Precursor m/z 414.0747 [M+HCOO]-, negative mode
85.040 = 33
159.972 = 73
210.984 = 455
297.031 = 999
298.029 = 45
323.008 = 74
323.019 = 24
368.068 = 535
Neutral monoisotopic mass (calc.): 369.0759
Which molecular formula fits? C15H17Cl2N5O2
RDBE: 9
Which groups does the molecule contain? amide; urea; benzene ring; imidazole; aryl chloride
Structure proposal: CCNC(=O)NCCNC(=O)c1cn(-c2ccc(Cl)c(Cl)c2)cn1
Instrument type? Bruker timsTOF Pro 2
Energy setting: 20/40/60 eV combined
CCS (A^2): 210.5
